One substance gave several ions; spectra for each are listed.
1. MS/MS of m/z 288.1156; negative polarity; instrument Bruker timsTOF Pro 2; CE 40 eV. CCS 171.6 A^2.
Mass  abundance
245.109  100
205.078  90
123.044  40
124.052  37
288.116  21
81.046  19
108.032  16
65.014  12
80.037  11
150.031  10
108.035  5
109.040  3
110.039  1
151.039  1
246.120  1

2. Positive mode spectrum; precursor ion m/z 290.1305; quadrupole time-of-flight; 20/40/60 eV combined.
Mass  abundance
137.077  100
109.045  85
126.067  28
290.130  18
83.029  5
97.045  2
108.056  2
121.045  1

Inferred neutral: 289.1229 from 288.1156 as [M-H]-; 289.1232 from 290.1305 as [M+H]+
{"formula": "C15H16FN3O2", "fragments": "from the [M-H]- precursor, 124.052 C5H6N3O-; 108.032 C5H4N2O-; 81.046 C4H5N2-; 80.037 C4H4N2-; 65.014 C3HN2-", "name": "2-(4-fluorophenyl)-2-methyl-N-(6-methyl-2-oxo-1,2-dihydropyrimidin-4-yl)propanamide", "smiles": "Cc1cc(NC(=O)C(C)(C)c2ccc(F)cc2)nc(=O)[nH]1"}
